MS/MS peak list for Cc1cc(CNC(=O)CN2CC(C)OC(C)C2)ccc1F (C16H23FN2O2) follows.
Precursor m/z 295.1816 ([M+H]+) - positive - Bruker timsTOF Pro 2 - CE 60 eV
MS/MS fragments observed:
70.066 10 C4H8N+
77.039 28
84.081 10 C5H10N+
97.045 8 C6H6F+
103.055 28 C8H7+
110.097 19 C7H12N+
123.061 100 C8H8F+
128.107 36 C7H14NO+
CCS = 177.0
